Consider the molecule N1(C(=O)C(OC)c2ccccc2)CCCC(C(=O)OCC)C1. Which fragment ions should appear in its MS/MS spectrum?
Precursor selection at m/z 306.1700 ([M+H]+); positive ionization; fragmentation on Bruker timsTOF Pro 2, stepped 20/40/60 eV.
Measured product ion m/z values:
      M/Z       I %       Ion
   91.055        12     C7H7+
  118.066         2    C8H8N+
  156.102         3 C8H14NO2+
  218.119        45 C13H16NO2+
  246.150       100 C15H20NO2+
  274.145         3 C16H20NO3+
